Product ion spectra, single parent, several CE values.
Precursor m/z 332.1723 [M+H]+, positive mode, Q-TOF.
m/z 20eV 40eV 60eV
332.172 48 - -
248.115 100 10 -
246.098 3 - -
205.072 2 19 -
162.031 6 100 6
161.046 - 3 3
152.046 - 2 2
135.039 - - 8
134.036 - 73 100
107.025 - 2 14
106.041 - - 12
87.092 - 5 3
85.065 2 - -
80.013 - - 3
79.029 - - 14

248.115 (C11H14N5O2+) rules the low-energy spectrum, and 134.036 (C6H4N3O+) rules the high-energy one.
Q: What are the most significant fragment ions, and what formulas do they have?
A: 248.115 C11H14N5O2+, 205.072 C9H9N4O2+, 162.031 C7H4N3O2+, 134.036 C6H4N3O+, 106.041 C5H4N3+
Q: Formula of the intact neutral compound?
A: C16H21N5O3
Q: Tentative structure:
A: CC(C)(C)C(=O)N1CCN(C(=O)c2ccc3[nH]c(=O)[nH]c3n2)CC1
Q: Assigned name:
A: 5-[4-(2,2-dimethylpropanoyl)piperazine-1-carbonyl]-1H,2H,3H-imidazo[4,5-b]pyridin-2-one
